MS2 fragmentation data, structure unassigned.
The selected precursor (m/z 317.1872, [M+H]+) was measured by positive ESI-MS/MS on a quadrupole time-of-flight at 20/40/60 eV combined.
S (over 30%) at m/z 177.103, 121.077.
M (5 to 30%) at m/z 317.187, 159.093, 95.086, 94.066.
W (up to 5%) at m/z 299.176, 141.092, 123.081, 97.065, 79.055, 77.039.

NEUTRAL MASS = 316.1787
PRECURSOR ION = C18H25N2O3+
FRAGMENTS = 177.103 C10H13N2O+, 159.093 C10H11N2+, 121.077 C7H9N2+, 95.086 C7H11+, 94.066 C6H8N+
DIAGNOSTIC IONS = 77.039 = phenyl
FORMULA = C18H24N2O3
RDBE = 8
GROUPS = amide, lactam, benzene ring
SMILES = CC1CN(C(=O)CCC2CCOCC2)c2ccccc2NC1=O
